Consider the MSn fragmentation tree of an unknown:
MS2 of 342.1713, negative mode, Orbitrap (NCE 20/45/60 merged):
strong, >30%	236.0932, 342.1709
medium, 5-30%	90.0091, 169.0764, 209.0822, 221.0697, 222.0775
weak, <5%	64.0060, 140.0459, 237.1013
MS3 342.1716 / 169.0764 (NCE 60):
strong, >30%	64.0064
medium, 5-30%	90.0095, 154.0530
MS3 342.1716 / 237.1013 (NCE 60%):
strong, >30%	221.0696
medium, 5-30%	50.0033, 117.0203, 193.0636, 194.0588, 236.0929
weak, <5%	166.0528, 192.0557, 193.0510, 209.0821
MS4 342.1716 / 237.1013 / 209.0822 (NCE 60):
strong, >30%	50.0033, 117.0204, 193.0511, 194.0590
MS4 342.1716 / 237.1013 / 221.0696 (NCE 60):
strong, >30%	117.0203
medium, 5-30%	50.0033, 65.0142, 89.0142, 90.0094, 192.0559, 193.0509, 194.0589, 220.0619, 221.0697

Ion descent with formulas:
C21H20N5-, minus C8H9 gives C13H11N5-, minus CH2N gives C12H9N4-
C21H20N5-, minus C8H9 gives C13H11N5-, minus CH4 gives C12H7N5-
Precursor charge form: [M-H]-
Formula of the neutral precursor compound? C21H21N5
SMILES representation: CCc1ccc(Nc2ncnc3c2cnn3Cc2ccc(C)cc2)cc1
